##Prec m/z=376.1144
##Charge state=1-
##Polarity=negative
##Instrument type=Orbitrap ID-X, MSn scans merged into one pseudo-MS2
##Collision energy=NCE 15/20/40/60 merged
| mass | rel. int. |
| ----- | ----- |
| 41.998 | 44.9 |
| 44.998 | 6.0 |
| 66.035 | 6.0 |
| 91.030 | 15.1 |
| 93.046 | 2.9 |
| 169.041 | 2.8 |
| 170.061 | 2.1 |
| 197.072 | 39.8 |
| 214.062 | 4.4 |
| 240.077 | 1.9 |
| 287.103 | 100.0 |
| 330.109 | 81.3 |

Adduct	[M+HCOO]-
Formula	C16H17N3O5
Fragments	330.109 C16H16N3O5-; 287.103 C15H15N2O4-; 214.062 C11H8N3O2-; 91.030 C5H3N2-; 41.998 CNO-
Class	Pyrimidine nucleosides / Pyrimidine 2-deoxyribonucleosides
Name	N4-Benzoyl-2'-deoxycytidine
Smiles	c1ccccc1C(=O)Nc1ccn(C2CC(O)C(CO)O2)c(=O)n1
